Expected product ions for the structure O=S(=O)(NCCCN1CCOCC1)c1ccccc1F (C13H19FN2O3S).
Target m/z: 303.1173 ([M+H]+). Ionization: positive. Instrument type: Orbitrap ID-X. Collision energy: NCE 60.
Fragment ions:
strong (>30%): 158.9905 100.0752
medium (5-30%): 188.0172 128.1065 123.0348 113.0392 70.0647 56.0491
